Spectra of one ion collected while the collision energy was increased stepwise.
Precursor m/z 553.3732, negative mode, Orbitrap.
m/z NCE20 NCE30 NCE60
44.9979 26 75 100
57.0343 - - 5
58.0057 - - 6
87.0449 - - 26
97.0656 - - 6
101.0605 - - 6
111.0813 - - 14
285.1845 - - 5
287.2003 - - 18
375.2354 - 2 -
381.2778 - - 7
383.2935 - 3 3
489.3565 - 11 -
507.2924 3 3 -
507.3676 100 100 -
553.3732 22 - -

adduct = [M+HCOO]-
fragments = 507.3676 C30H51O6-, 489.3565 C30H49O5-, 287.2003 C19H27O2-, 111.0813 C7H11O-, 87.0449 C4H7O2-
formula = C30H52O6
class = Triterpenoids
smiles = CC(C)(O)C(O)CCC(CO)C1CCC2(C)C3=C(CC(O)C12C)C1(C)CC(O)C(O)C(C)(C)C1CC3
name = Fasciculol C
